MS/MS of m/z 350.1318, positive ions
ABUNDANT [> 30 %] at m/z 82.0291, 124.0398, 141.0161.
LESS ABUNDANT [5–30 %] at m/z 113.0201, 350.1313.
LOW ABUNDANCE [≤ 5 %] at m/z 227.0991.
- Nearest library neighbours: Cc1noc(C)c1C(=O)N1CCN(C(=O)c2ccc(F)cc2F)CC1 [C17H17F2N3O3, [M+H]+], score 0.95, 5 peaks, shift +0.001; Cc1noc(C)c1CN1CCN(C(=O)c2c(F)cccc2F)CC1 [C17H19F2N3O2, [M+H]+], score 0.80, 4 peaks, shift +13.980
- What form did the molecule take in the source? [M+H]+
- Possible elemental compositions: C17H17F2N3O3 (+2.1 ppm), C16H22ClF2NO3 (-3.2 ppm), C11H20ClN7O4 (-5.7 ppm), C15H25FNO3PS (-9.0 ppm); 75 CHNOPSFCl formulas within 10 ppm
- Deduce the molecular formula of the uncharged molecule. C17H17F2N3O3
- Single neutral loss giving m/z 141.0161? C10H15N3O2
- Which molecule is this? 1-(3,4-difluorobenzoyl)-4-(3,5-dimethyl-1,2-oxazole-4-carbonyl)piperazine
- Deduced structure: Cc1noc(C)c1C(=O)N1CCN(C(=O)c2ccc(F)c(F)c2)CC1
- Instrument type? Bruker timsTOF Pro 2
- CE: 20/40/60 eV combined
- Collision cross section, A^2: 184.1
